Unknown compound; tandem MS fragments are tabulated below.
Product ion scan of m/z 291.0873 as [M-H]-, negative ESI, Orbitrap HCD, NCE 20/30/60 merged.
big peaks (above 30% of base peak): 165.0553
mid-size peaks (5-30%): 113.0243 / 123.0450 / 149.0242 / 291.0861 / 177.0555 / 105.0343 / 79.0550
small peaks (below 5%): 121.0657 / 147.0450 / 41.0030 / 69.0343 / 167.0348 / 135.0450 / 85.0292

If [M-H]- is correct, the neutral compound is 291.0873 + 1.0073 = 292.0946 Da.
Even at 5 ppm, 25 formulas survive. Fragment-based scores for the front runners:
C13H18F2O3S +0.4 ppm, 100%
C15H16O6 -0.4 ppm, 100%
C9H17N4O5P +3.2 ppm, 100%
C12H17FO7 -4.3 ppm, 91%
C8H13FN6O5 +4.9 ppm, 100%
Tie-break: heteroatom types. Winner C15H16O6 (-0.4 ppm, RDBE 8); runner-up C13H18F2O3S needs more element kinds.
Interpretation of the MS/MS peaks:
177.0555 C10H9O3-, loss of C5H6O3
165.0553 C9H9O3-, loss of C6H6O3
149.0242 C8H5O3-, loss of C7H10O3
123.0450 C7H7O2-, loss of C8H8O4
113.0243 C5H5O3-, loss of C10H10O3
Substructures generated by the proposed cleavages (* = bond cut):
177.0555 *Cc1c(O)c(C)cc(C(C)=O)c1O
165.0553 *c1c(O)c(C)cc(C(C)=O)c1O
123.0450 *c1cc(C)c(O)c(*)c1O
113.0243 *C1=C(O)C(C)OC1=O
Class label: Carbonyl compounds
In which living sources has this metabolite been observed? Penicillium dipodomyicola
Our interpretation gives Peniphenone D (C15H16O6): CC(=O)c1cc(C)c(O)c(CC2=C(O)C(C)OC2=O)c1O
